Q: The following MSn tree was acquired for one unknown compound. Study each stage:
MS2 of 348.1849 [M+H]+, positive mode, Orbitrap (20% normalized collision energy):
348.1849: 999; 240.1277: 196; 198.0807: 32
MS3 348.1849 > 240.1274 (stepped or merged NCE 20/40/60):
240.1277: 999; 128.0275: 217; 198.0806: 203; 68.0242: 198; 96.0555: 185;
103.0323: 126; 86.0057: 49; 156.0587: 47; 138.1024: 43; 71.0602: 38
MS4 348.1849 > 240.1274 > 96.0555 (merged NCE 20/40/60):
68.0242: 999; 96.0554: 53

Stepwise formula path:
C17H26N5OS+ -(C7H8O)-> C10H18N5S+
{"formula": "C17H25N5OS", "smiles": "Cc1ccc(OCCSc2nc(NCC)nc(NC(C)C)n2)cc1"}
